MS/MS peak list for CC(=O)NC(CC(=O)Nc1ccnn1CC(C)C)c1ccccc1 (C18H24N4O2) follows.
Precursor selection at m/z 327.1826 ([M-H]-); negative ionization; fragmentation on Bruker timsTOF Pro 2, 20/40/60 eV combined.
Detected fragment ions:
327.183 = 95, 285.172 = 35, 268.147 = 15, 138.104 = 100, 82.041 = 67
